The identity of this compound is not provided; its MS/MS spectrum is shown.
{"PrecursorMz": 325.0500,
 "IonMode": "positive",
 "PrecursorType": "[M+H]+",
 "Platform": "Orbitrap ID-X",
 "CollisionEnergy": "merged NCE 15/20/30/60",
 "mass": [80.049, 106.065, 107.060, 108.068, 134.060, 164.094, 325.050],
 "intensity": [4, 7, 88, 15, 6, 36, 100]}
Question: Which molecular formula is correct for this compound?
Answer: C15H14Cl2N2O2
Question: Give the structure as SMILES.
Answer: CC(Oc1ccc(Cl)cc1Cl)C(=O)NCc1ccncc1
